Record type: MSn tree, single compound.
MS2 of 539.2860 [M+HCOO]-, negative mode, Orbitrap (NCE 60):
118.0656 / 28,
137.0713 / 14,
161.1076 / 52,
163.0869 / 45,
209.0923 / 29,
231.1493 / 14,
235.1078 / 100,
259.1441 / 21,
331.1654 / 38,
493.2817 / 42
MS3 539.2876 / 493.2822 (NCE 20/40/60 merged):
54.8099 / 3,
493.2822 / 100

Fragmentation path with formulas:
C29H39N4O6-, minus CH2O2 gives C28H37N4O4-
formula: C28H38N4O4
smiles: CCOC(=O)c1c(C)[nH]c(C(=O)N2CCC(C(C)C(=O)N3CCN(c4ccccc4)CC3)CC2)c1C
